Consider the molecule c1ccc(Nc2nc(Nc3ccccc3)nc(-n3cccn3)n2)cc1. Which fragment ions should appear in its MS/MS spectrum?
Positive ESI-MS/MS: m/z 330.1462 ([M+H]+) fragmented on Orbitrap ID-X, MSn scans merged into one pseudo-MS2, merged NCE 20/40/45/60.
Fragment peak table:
51.023 (0.16)
53.038 (0.03)
65.038 (0.03)
69.044 (0.25) (C3H5N2+)
77.038 (0.22) (C6H5+)
92.049 (0.06) (C6H6N+)
95.049 (0.22)
105.045 (0.07)
117.045 (0.06)
119.060 (0.23)
144.055 (0.48)
162.066 (0.04)
170.071 (0.04)
220.087 (0.38)
245.082 (0.02) (C15H9N4+)
262.109 (0.56) (C15H12N5+)
330.146 (1.00) (C18H16N7+)
